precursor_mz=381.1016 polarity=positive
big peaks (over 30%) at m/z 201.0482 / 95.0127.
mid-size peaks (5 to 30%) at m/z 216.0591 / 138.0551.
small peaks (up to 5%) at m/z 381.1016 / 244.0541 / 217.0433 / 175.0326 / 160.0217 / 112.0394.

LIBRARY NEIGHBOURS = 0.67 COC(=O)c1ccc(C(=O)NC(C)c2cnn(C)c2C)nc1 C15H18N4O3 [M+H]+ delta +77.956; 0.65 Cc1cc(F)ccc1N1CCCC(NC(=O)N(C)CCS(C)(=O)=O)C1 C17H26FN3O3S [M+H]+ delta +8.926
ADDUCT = [M+H]+
FORMULA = C19H16N4O3S
NAME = N-(1-{3-[4-(2-METHYL-1,3-THIAZOL-4-YL)PHENYL]-1,2,4-OXADIAZOL-5-YL}ETHYL)FURAN-2-CARBOXAMIDE
SMILES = Cc1nc(-c2ccc(-c3noc(C(C)NC(=O)c4ccco4)n3)cc2)cs1
INSTRUMENT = Orbitrap ID-X
COLLISION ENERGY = 45% (normalized)
